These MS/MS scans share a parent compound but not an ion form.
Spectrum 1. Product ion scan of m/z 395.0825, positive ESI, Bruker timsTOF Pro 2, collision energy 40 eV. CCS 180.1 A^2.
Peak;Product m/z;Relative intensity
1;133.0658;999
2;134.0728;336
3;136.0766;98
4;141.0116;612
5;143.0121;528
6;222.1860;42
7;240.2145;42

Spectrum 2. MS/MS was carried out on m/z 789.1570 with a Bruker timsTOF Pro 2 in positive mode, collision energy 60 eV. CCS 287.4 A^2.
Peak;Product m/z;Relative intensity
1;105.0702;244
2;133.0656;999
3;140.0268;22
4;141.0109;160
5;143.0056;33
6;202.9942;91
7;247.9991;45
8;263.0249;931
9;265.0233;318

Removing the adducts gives 394.0752 from 395.0825 as [M+H]+; 394.0749 from 789.1570 as [2M+H]+.
1. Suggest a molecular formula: C18H19ClN2O4S
2. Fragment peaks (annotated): from the [M+H]+ precursor, 136.0766 C8H10NO+, 133.0658 C9H9O+
3. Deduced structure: CC1Oc2ccccc2C1NC(=O)NCc1ccc(S(C)(=O)=O)c(Cl)c1
